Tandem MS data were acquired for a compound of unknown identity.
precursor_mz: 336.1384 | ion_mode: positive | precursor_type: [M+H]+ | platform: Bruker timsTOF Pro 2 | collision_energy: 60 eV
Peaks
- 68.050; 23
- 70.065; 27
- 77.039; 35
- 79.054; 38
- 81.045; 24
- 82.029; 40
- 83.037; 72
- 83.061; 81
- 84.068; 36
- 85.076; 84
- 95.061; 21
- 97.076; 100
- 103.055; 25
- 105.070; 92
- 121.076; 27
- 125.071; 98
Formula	C16H21N3O3S
Smiles	Cc1ccc(S(=O)(=O)N2CCN(Cc3ccon3)CC2)c(C)c1
